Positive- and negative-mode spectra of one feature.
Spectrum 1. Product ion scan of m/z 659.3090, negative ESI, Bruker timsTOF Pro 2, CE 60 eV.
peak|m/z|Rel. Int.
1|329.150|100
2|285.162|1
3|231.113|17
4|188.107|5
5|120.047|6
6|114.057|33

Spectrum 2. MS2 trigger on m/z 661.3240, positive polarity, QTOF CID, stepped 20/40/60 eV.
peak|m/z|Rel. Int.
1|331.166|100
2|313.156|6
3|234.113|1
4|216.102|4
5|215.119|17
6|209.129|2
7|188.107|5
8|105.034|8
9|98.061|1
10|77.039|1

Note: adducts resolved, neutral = 330.1581 from 659.3090 as [2M-H]-, 330.1584 from 661.3240 as [2M+H]+.
1. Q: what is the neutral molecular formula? C18H22N2O4
2. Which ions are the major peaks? from the [2M+H]+ precursor, 331.166 C18H23N2O4+; 313.156 C18H21N2O3+; 215.119 C13H15N2O+; 188.107 C12H14NO+; 105.034 C7H5O+
3. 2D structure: O=C(NCC1(C(=O)O)CC1)C1CCN(C(=O)c2ccccc2)CC1
